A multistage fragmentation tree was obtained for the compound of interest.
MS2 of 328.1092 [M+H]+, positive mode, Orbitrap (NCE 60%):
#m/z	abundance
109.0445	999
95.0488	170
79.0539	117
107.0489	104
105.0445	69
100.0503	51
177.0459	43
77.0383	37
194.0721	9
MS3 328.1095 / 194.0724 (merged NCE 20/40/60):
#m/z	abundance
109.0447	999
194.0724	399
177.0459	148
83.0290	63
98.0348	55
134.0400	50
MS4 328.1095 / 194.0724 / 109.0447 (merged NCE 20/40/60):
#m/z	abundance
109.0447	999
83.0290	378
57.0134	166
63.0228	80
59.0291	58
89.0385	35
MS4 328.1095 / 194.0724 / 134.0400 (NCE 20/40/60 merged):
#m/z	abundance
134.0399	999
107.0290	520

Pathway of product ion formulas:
C17H15FN3O3+, minus C8H6O2 gives C9H9FN3O+, minus C2H3N3O gives C7H6F+
C17H15FN3O3+, minus C8H6O2 gives C9H9FN3O+, minus CH4N2O gives C8H5FN+
formula	C17H14FN3O3
smiles	c1(F)ccc(Cc2nnc(NC(=O)COc3ccccc3)o2)cc1
